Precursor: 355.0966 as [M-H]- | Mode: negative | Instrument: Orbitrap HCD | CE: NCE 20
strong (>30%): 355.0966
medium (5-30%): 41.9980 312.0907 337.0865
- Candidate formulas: C18H17ClN4O2 (-0.4 ppm), C13H22FO8P (+0.7 ppm), C11H22ClF4N2O2P (-1.3 ppm), C16H18F6S (+1.5 ppm); 53 CHNOPSFCl formulas within 5 ppm
- State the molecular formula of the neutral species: C18H17ClN4O2
- Determine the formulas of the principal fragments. 337.0865 C18H14ClN4O-; 312.0907 C17H15ClN3O-; 41.9980 CNO-
- Assigned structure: COc1cc2c(NC(C)c3ccccn3)c(C(N)=O)cnc2cc1Cl
